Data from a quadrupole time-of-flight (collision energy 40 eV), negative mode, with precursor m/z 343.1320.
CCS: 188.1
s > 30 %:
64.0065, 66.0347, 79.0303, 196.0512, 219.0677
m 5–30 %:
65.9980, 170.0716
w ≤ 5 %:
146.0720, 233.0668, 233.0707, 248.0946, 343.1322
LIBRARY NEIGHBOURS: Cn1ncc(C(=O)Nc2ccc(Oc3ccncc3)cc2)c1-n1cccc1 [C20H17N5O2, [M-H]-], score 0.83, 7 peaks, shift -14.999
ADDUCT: [M-H]-
CANDIDATE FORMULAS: C21H19F3O (+1.4 ppm), C19H16N6O (+2.1 ppm), C20H21FO4 (-9.0 ppm), C19H21FN2OS (+9.9 ppm); 70 CHNOPSFCl formulas within 10 ppm
FORMULA: C19H16N6O
RDBE: 15
GROUPS: amide, benzene ring, pyrazole, pyrimidine
SMILES: Cn1ncc(C(=O)Nc2cnc(-c3ccccc3)nc2)c1-n1cccc1
